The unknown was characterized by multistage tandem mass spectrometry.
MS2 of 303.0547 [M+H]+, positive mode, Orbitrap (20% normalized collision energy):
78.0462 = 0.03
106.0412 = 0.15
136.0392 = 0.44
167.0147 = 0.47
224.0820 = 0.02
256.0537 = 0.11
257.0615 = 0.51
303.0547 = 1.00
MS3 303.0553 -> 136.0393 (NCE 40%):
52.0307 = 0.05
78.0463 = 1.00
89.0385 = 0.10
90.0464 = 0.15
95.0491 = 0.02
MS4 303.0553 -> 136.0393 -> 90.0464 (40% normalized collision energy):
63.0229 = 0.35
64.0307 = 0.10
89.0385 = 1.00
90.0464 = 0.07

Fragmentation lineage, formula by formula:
C13H11N4O3S+ -(C6H5N3OS)-> C7H6NO2+ -(NO2)-> C7H6+
Predicted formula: C13H10N4O3S
Predicted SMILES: O=[N+]([O-])c1ccc(CSc2n[nH]c(-c3ccco3)n2)cc1
